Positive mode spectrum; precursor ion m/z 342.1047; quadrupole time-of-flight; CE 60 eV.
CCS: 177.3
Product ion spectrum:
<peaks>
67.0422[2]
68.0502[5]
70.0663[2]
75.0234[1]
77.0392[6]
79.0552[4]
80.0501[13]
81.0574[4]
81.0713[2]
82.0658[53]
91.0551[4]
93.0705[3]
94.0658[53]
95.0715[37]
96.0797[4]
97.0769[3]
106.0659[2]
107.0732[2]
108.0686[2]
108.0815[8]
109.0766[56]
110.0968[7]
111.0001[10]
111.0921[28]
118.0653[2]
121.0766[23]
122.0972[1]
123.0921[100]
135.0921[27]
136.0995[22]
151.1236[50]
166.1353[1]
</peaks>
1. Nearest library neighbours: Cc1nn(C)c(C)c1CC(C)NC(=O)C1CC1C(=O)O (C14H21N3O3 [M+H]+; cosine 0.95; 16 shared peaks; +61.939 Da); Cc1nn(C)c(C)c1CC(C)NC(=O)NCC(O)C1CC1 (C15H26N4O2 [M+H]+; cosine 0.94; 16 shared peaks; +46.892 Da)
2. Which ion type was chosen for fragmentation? [M+H]+
3. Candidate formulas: C15H20ClN3O2S (+2.8 ppm), C21H12FN3O (+2.9 ppm), C8H19F3N3O6P (+3.1 ppm), C13H19F3NO4P (-8.7 ppm); 80 CHNOPSFCl formulas within 10 ppm
4. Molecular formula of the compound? C15H20ClN3O2S
5. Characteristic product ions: 77.0392 = phenyl
6. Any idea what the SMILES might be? c1cc(Cl)ccc1S(=O)(=O)NC(C)Cc1c(C)nn(C)c1C
